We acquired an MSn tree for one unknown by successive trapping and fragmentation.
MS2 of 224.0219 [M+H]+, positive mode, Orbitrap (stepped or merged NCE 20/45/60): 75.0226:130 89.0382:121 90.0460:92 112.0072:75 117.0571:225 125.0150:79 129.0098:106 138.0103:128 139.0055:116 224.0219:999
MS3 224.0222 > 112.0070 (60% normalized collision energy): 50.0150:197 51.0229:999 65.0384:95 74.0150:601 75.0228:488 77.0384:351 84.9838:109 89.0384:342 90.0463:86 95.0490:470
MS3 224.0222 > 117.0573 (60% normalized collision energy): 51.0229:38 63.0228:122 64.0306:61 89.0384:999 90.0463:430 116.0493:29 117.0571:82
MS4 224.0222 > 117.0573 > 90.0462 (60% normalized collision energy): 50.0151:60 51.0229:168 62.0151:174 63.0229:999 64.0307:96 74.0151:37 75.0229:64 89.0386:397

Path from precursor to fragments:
C9H7ClN3O2+ -(C3H2N3O2)-> C6H5Cl+
{"formula": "C9H6ClN3O2", "smiles": "O=C(O)c1cnnn1-c1ccccc1Cl"}
